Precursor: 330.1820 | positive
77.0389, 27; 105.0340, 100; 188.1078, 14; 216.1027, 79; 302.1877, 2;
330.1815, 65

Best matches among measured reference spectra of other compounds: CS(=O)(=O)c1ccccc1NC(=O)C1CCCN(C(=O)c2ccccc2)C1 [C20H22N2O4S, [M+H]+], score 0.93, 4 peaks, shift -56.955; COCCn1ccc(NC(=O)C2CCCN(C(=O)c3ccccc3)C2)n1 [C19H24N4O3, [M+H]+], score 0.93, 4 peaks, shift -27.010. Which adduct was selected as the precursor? [M+H]+. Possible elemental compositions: C18H23N3O3 (+2.4 ppm), C14H27F3NO2P (+4.8 ppm), C13H29F2N3S2 (-7.2 ppm); 36 CHNOPSFCl formulas within 10 ppm. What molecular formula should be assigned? C18H23N3O3. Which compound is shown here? 4-(1-benzoylpiperidine-3-carbonyl)-3-methylpiperazin-2-one. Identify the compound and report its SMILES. CC1C(=O)NCCN1C(=O)C1CCCN(C(=O)c2ccccc2)C1. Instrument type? Bruker timsTOF Pro 2. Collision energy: stepped 20/40/60 eV. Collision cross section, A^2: 180.5.
